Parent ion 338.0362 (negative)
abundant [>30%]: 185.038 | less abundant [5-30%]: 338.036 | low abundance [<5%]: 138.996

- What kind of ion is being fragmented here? [M-H]-
- Provide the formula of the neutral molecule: C14H14ClN3O3S
- Identify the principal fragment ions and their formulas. 138.996 C7H4ClO-
- Can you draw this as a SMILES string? CCOC(=O)c1sc(NC(=O)Nc2cccc(Cl)c2)nc1C
- Instrument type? Orbitrap ID-X
- Collision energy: NCE 15
